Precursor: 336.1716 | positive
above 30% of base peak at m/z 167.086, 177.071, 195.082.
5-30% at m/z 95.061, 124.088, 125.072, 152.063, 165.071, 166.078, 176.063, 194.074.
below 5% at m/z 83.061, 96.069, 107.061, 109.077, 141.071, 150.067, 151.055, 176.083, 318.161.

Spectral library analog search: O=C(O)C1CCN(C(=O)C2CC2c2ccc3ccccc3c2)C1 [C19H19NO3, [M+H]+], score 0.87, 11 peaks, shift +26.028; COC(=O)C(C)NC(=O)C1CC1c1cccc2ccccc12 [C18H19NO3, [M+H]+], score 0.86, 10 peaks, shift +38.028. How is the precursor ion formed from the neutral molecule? [M+H]+. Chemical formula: C20H21N3O2. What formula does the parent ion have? C20H22N3O2+. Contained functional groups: amide; alcohol; benzene ring; pyrazole. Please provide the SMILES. Cn1nccc1C(CO)NC(=O)C1CC1c1ccc2ccccc2c1. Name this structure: rac-(1R,2R)-N-[2-hydroxy-1-(1-methyl-1H-pyrazol-5-yl)ethyl]-2-(naphthalen-2-yl)cyclopropane-1-carboxamide. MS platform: Bruker timsTOF Pro 2. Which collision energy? 40 eV. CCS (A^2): 193.5.
